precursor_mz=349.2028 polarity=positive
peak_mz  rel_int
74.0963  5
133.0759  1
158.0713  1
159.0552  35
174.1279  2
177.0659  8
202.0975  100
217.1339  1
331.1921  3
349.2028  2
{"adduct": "[M+H]+", "candidate_formulas": "C21H24N4O (+1.5 ppm), C18H25FN4O2 (-1.8 ppm), C11H22F2N10O (+2.6 ppm), C21H32S2 (+2.8 ppm), C13H28N6O3S (+3.3 ppm); 17 CHNOPSFCl formulas within 5 ppm", "formula": "C21H24N4O", "groups": "amide, secondary amine, benzene ring, pyridine, piperazine, imidazole", "smiles": "CCc1ccc(C2CNCCN2C(=O)c2nc(C)n3ccccc23)cc1", "instrument": "Orbitrap ID-X", "collision_energy": "30% (normalized)"}
